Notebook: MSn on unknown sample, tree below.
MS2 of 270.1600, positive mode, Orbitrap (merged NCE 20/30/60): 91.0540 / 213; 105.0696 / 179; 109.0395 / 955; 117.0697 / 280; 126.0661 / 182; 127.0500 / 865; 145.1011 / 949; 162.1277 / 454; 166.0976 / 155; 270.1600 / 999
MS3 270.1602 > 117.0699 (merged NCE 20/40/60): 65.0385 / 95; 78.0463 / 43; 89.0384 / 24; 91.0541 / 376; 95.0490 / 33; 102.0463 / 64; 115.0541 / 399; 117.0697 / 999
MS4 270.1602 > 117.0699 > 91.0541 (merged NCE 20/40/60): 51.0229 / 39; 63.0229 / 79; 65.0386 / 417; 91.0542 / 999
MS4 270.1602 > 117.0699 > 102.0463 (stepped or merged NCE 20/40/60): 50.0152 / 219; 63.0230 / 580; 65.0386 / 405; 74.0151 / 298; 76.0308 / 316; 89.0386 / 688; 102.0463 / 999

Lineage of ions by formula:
C16H20N3O+ -(C7H11N3O)-> C9H9+ -(C2H2)-> C7H7+
C16H20N3O+ -(C7H11N3O)-> C9H9+ -(CH3)-> C8H6+
Adduct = [M+H]+
Formula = C16H19N3O
Smiles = CCC1Cc2ccccc2CN1C(=O)c1cc(C)[nH]n1
